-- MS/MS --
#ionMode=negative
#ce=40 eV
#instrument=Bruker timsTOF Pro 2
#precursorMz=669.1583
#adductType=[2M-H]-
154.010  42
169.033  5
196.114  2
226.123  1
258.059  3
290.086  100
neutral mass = 335.0827
formula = C16H17NO5S
smiles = COc1ccccc1N(C)S(=O)(=O)c1cccc(CC(=O)O)c1
